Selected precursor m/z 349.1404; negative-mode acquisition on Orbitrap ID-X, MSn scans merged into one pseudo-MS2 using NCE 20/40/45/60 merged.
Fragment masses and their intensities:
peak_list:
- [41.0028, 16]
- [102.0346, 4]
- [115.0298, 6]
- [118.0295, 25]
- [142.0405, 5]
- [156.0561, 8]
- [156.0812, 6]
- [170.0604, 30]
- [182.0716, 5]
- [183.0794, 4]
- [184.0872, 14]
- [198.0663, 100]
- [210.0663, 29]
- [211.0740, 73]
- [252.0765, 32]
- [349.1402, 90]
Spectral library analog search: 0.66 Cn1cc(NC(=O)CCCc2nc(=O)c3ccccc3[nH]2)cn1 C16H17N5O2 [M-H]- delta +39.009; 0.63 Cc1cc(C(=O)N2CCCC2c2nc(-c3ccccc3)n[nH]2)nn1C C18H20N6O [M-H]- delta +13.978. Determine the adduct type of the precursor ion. [M-H]-. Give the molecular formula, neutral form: C18H18N6O2. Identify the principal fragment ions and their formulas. 252.0765 C14H10N3O2-; 210.0663 C12H8N3O-; 198.0663 C11H8N3O-. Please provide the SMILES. Cc1nc2c3ccccc3[nH]n2c(=O)c1CCC(=O)Nc1cnn(C)c1. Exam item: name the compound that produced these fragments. EiM08-38283.
